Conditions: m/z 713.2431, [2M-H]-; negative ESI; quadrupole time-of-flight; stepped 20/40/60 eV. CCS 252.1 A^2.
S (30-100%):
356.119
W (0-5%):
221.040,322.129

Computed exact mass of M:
357.1259
Based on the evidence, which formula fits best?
C17H19N5O2S
Fragment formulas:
356.119 C17H18N5O2S-
